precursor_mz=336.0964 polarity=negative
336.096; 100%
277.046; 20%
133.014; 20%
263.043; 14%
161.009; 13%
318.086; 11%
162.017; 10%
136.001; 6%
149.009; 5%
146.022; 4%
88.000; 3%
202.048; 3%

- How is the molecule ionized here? [M-H]-
- If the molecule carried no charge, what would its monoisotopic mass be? 337.1038
- Neutral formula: C16H14F3N3O2
- Major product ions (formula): 318.086 C16H11F3N3O-; 162.017 C6H3F3NO-; 161.009 C6H2F3NO-; 146.022 C6H3F3N-; 133.014 C5H2F3N-
- SMILES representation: O=C(c1cc(C(F)(F)F)c[nH]c1=O)N(Cc1ccccn1)C1CC1
- Which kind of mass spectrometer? Orbitrap ID-X
- CE: merged NCE 20/45/60
